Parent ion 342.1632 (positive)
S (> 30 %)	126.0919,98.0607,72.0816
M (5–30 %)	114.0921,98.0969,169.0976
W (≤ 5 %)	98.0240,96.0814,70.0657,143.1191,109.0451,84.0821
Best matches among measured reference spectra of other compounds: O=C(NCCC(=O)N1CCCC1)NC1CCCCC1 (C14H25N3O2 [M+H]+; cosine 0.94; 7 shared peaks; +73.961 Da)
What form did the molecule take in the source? [M+H]+
So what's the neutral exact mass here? 341.1551
Which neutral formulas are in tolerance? C19H23N3OS (-0.8 ppm), C16H21F2N3O3 (+2.4 ppm), C16H24FN3O2S (-4.1 ppm), C9H24FN9S2 (-6.1 ppm); 43 CHNOPSFCl formulas within 10 ppm
So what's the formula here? C16H21F2N3O3
DBE: 7
Identify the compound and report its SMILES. O=C(NCCOc1ccc(F)cc1F)NCCC(=O)N1CCCC1
Instrument: Bruker timsTOF Pro 2
Which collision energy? 60 eV
Collision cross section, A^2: 177.6
